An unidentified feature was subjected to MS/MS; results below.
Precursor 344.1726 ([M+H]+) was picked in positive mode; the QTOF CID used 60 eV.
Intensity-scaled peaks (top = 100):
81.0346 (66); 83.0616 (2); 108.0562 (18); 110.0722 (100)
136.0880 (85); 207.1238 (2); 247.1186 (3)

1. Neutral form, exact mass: 343.1644
2. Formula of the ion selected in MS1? C17H22N5O3+
3. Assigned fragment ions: 247.1186 C12H15N4O2+; 136.0880 C7H10N3+; 110.0722 C5H8N3+; 108.0562 C5H6N3+; 81.0346 C5H5O+
4. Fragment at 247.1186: C12H15N4O2+
5. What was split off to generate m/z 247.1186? C5H7NO
6. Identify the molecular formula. C17H21N5O3
7. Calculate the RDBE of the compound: 10
8. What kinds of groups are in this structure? amide; lactam; furan
9. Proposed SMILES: CC(NC(=O)C1CC(=O)N(Cc2ccco2)C1)c1nnc2n1CCC2
